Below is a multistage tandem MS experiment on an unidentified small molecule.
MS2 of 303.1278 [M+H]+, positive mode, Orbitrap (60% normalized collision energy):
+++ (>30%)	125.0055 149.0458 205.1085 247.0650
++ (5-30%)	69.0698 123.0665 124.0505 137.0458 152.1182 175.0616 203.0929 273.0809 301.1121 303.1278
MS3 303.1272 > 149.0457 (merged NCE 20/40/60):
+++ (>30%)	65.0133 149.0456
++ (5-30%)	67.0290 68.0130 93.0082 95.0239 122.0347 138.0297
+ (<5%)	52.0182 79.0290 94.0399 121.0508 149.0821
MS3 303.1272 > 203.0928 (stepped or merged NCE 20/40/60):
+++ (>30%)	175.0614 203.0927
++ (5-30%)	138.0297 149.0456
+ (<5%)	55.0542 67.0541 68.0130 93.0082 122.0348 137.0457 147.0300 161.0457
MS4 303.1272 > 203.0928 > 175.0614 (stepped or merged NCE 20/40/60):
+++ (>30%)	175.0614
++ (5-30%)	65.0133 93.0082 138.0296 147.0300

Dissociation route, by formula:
C15H19N4OS+ -(C9H14S)-> C6H5N4O+
C15H19N4OS+ -(C5H8S)-> C10H11N4O+ -(C2H4)-> C8H7N4O+
What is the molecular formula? C15H18N4OS
Top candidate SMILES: Cc1ccsc1C(=O)Nc1cnc(N2CCCCC2)nc1
Structure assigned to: 3-METHYL-N-[2-(PIPERIDIN-1-YL)PYRIMIDIN-5-YL]THIOPHENE-2-CARBOXAMIDE
